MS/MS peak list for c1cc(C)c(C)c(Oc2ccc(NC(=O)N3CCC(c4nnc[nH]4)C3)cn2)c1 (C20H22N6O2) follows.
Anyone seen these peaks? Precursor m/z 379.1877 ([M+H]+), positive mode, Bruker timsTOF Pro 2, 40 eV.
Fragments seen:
small peaks (<5%): 110.0718 [C5H8N3+]
mid-size peaks (5-30%): 105.0705 [C8H9+], 122.0721 [C6H8N3+], 139.0985 [C6H11N4+], 165.0782 [C7H9N4O+], 215.1187 [C13H15N2O+]
big peaks (>30%): 241.0980 [C14H13N2O2+]
Collision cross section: 202.8
